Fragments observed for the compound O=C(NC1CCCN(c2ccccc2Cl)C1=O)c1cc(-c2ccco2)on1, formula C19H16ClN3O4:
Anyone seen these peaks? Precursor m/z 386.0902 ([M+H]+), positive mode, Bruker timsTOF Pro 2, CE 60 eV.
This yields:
**above 30% of base peak** 180.0579 [C10H11ClN+],138.0112 [C7H5ClN+]
**5-30%** 111.0008 [C6H4Cl+],162.0194 [C8H4NO3+],95.0137 [C5H3O2+],140.0270 [C7H7ClN+],144.0817 [C10H10N+],178.0431 [C10H9ClN+],130.0660 [C9H8N+],106.0295 [C6H4NO+]
**below 5%** 145.0886 [C10H11N+],117.0579 [C8H7N+],131.0613
CCS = 190.3
